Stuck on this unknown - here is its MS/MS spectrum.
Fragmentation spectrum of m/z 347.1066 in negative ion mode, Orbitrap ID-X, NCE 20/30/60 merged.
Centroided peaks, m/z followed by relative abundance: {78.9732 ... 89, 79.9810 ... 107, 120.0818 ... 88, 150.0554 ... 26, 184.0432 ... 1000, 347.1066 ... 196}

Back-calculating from [M-H]-, 347.1066 + 1.0073 yields a neutral mass of 348.1139 Da.
formula_candidates=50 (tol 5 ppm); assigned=C17H20N2O4S; error=-1.4 ppm; rdbe=9
Assign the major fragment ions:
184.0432 C8H10NO2S-, loss of C9H9NO2
120.0818 C8H10N-, loss of C9H9NO4S
79.9810 H2NO2S-, loss of C17H17NO2
78.9732 HNO2S-, loss of C17H18NO2
With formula C17H20N2O4S, the structure that explains the spectrum is Cc1ccc(C)c(S(=O)(=O)NCC(Cc2ccccn2)C(=O)O)c1.
